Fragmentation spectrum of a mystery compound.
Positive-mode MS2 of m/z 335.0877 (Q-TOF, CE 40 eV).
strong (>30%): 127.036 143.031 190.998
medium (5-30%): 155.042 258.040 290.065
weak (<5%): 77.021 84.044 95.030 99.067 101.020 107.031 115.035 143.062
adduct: [M+H]+
precursor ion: C13H17F2N2O4S+
formula: C13H16F2N2O4S
groups: amide, methoxy, sulfonamide, benzene ring, pyrrolidine, aryl fluoride
smiles: COC1CC(C(N)=O)N(S(=O)(=O)c2cc(F)c(C)cc2F)C1
